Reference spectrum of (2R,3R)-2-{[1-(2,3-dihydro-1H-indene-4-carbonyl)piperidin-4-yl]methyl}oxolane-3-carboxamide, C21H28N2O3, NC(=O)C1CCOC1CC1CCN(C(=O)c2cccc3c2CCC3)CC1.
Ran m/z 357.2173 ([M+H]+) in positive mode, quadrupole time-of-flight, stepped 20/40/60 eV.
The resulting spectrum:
91.055 6 C7H7+
115.055 20 C9H7+
117.071 36 C9H9+
145.066 100 C10H9O+
357.219 81 C21H29N2O3+
Ion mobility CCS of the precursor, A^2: 189.9
